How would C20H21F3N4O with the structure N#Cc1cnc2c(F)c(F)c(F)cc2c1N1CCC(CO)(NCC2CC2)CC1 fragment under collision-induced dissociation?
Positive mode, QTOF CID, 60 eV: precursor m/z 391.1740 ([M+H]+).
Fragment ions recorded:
- Large (over 30%): 273.064 [C15H8F3N2+]
- Medium (5 to 30%): 169.026, 207.017 [C10H2F3N2+], 223.048 [C11H6F3N2+], 234.029 [C11H3F3N3+], 235.046 [C12H6F3N2+], 236.045 [C11H5F3N3+], 259.049 [C14H6F3N2+], 260.055 [C14H7F3N2+], 272.056 [C15H7F3N2+], 285.064 [C16H8F3N2+], 286.064, 287.067, 300.075 [C16H9F3N3+]
- Small (up to 5%): 209.033 [C10H4F3N2+], 211.048 [C10H6F3N2+], 216.038, 224.044 [C10H5F3N3+], 237.056, 275.080 [C15H10F3N2+]
Collision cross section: 187.7
